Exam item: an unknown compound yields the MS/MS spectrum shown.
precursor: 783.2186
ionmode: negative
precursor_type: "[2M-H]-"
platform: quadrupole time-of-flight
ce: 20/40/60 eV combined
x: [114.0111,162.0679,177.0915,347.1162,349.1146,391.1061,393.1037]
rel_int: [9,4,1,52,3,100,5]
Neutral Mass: 392.1139
Precursor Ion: C38H41Cl2N4O10-
Fragments: 391.1061 C19H20ClN2O5-; 347.1162 C18H20ClN2O3-; 114.0111 C5H5ClN-
Formula: C19H21ClN2O5
Rdbe: 10
Groups: carboxylic acid, amide, methoxy, benzene ring, aryl chloride
Smiles: COc1cc2c(cc1OC)C(CC(=O)O)N(C(=O)c1cc(Cl)cn1C)CC2
